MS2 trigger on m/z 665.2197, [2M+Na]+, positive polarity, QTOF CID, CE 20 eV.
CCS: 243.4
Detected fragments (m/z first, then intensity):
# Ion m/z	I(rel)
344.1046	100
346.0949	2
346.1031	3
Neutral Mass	321.1147
Formula	C15H19N3O3S
